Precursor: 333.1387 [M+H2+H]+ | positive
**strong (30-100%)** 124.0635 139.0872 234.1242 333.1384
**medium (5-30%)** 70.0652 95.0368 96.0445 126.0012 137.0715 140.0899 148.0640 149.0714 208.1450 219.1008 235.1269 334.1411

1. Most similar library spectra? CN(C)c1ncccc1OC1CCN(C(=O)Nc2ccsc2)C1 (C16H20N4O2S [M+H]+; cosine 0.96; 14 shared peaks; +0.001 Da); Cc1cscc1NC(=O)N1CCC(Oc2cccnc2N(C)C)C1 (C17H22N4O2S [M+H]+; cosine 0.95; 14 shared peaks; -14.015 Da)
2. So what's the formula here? C15H23ClN2O2S
3. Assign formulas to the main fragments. 139.0872 C7H11N2O+; 126.0012 C5H4NOS+; 124.0635 C6H8N2O+; 96.0445 C5H6NO+; 70.0652 C4H8N+
4. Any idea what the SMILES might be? C1CN(CC(O)C(C)(C)C)CCN1C(=O)c1ccc(Cl)s1
5. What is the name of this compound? 1-[4-(5-chlorothiophene-2-carbonyl)piperazin-1-yl]-3,3-dimethylbutan-2-ol
6. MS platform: Bruker timsTOF Pro 2
7. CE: stepped 20/40/60 eV
8. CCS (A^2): 171.4
